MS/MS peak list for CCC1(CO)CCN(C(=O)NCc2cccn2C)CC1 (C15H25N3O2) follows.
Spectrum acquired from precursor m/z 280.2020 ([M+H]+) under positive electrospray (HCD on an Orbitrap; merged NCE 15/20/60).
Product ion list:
MODERATE (5-30%)	280.202 [C15H26N3O2+]	199.144 [C10H19N2O2+]	126.127 [C8H16N+]	84.080 [C5H10N+]	67.054 [C5H7+]	55.054 [C4H7+]
MAJOR (>30%)	170.117 [C9H16NO2+]	94.065 [C6H8N+]
